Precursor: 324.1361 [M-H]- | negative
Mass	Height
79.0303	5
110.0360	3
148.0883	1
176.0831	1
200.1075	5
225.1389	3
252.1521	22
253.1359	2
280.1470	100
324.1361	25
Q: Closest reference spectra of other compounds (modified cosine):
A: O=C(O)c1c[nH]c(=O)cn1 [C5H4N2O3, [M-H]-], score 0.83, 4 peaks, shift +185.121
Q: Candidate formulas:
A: C18H19N3O3 (+2.3 ppm), C13H19F4N3O2 (+6.3 ppm), C15H20F5NO (-9.6 ppm); 38 CHNOPSFCl formulas within 10 ppm
Q: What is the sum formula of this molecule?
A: C18H19N3O3
Q: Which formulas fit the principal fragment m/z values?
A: 280.1470 C17H18N3O-, 252.1521 C16H18N3-, 200.1075 C13H14NO-, 79.0303 C4H3N2-
Q: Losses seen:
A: CO2 (carbon dioxide) to 280.1470
Q: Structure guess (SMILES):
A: c1(C(=O)N2CCCC2CCc2ccccc2)cnc(C(=O)O)cn1
Q: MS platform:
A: Bruker timsTOF Pro 2
Q: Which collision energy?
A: 20 eV
Q: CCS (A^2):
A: 183.5
